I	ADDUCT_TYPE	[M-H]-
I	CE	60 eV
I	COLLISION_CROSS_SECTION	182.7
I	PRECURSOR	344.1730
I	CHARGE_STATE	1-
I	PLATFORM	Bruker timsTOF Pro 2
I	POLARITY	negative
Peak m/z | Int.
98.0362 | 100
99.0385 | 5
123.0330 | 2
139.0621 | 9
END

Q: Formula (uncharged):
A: C17H23N5O3
Q: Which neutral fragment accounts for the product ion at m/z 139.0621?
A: C12H15NO2
Q: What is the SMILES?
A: Cn1c(C2C(C3CC3)CCN2C(=O)NCCc2ccco2)n[nH]c1=O
